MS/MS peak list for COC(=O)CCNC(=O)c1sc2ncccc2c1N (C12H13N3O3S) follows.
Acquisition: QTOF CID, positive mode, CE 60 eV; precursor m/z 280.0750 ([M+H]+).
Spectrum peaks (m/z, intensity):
(78.0338 11) | (103.0295 5) | (105.0451 100) | (106.9951 3) | (122.0063 19) | (124.0223 3) | (134.0062 4) <C7H4NS+> | (147.0018 13) <C7H3N2S+> | (149.0171 43) <C7H5N2S+> | (177.0121 4) <C8H5N2OS+>.
